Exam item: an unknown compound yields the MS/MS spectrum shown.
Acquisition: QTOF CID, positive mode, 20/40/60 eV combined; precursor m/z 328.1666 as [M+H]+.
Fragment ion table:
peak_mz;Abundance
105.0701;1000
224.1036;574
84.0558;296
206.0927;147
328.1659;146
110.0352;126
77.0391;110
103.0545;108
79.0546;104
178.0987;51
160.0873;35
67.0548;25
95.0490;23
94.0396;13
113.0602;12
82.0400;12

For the [M+H]+ case the neutral comes to 328.1666 - 1.0073 = 327.1593 Da.
Considering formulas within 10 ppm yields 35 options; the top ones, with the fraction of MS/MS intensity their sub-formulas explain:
C15H22FN3O4 -0.3 ppm, 100%
C11H21N9OS +1.1 ppm, 100%
C16H26NO4P -1.9 ppm, 100%
C17H26ClNO3 -2.4 ppm, 100%
C18H21N3O3 +3.2 ppm, 100%
Fragment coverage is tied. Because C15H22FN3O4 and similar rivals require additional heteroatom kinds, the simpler C18H21N3O3 is chosen (+3.2 ppm; RDBE 10).
Fragment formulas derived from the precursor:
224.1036 C10H14N3O3+, loss of C8H8
206.0927 C10H12N3O2+, loss of C8H10O
178.0987 C9H12N3O+, loss of C9H10O2
110.0352 C4H4N3O+, loss of C14H18O2
105.0701 C8H9+, loss of C10H13N3O3
103.0545 C8H7+, loss of C10H15N3O3
84.0558 C3H6N3+, loss of C15H16O3
79.0546 C6H7+, loss of C12H15N3O3
77.0391 C6H5+, loss of C12H17N3O3; phenyl
The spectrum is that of 1-{[1-(1-phenylethyl)-1H-pyrazol-3-yl]carbamoyl}cyclopentane-1-carboxylic acid, C18H21N3O3, SMILES N(C(=O)C1(C(=O)O)CCCC1)c1ccn(C(C)c2ccccc2)n1.
